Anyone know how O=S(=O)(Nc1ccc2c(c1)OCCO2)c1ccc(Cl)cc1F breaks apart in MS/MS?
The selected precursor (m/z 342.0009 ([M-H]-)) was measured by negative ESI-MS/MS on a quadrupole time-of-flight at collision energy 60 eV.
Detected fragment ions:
strong (>30%): 128.9916 [C6H3ClF-] 265.9686 [C11H5ClNO3S-] 108.9857 166.0301
medium (5-30%): 237.9741 229.9914 138.0362
CCS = 173.6
